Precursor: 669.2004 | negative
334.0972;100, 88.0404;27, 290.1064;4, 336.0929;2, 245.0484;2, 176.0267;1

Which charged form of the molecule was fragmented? [2M-H]-. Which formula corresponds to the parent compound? C16H18ClN3O3. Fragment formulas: 334.0972 C16H17ClN3O3-; 290.1064 C15H17ClN3O-; 88.0404 C3H6NO2-. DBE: 9. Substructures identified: carboxylic acid, amide, benzene ring, pyrazole, aryl chloride. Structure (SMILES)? Cc1nn(-c2ccc(Cl)cc2)c(C)c1CC(=O)N(C)CC(=O)O. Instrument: Bruker timsTOF Pro 2. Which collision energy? 20/40/60 eV combined. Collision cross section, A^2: 245.0.
